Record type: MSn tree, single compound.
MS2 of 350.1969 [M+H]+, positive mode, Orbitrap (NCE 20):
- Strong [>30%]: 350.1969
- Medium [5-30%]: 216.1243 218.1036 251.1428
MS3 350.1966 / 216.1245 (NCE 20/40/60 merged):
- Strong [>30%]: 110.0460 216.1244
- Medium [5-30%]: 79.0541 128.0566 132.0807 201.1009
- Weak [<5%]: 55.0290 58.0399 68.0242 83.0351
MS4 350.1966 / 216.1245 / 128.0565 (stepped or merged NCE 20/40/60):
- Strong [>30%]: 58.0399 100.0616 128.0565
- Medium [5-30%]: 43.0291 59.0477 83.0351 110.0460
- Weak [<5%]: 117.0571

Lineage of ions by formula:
C20H24N5O+, minus C9H10O gives C11H14N5+
Formula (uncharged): C20H23N5O
Best-matching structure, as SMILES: CCc1ccc(C2CC(c3ccccc3OC)n3nc(N)nc3N2)cc1
